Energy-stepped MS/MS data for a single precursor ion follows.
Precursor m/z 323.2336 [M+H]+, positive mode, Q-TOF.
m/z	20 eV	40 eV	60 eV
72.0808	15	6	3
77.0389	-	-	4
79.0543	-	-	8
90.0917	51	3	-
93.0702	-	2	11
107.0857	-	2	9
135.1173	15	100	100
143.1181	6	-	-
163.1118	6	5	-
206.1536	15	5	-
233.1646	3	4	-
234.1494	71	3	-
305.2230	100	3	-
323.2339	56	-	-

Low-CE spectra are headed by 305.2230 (C18H29N2O2+); high-CE spectra are headed by 135.1173 (C10H15+).
- Interpreted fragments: 305.2230 C18H29N2O2+, 234.1494 C14H20NO2+, 206.1536 C13H20NO+, 135.1173 C10H15+, 93.0702 C7H9+, 90.0917 C4H12NO+, 72.0808 C4H10N+
- Molecular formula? C18H30N2O3
- Candidate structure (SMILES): CC(NC(=O)C12CC3CC(CC(C3)C1)C2)C(=O)NC(C)(C)CO
